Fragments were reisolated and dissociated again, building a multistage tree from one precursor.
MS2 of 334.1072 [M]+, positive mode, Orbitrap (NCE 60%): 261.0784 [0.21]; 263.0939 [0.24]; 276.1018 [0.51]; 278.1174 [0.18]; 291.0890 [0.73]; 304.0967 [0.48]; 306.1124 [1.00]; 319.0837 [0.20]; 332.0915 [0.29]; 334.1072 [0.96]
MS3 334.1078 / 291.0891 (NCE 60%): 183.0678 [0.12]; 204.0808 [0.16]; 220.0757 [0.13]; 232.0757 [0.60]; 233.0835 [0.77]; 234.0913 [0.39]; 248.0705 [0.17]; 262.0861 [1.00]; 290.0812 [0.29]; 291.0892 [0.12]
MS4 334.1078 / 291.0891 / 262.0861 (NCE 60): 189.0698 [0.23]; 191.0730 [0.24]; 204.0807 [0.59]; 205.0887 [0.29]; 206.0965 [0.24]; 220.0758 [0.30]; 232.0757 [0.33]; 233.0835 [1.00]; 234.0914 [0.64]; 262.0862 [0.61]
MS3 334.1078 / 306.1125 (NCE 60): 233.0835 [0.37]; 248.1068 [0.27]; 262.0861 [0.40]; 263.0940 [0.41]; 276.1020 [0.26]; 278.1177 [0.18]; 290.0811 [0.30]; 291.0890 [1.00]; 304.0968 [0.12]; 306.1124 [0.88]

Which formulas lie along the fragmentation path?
C20H16NO4+, minus C2H3O gives C18H13NO3+, minus CHO gives C17H12NO2+
C20H16NO4+, minus CO gives C19H16NO3+
{"formula": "C20H16NO4+", "class": "Alkaloids and derivatives / Protoberberine alkaloids and derivatives", "name": "Corysamine", "smiles": "Cc1c2[n+](cc3c4c(ccc13)OCO4)CCc1cc3c(cc1-2)OCO3"}
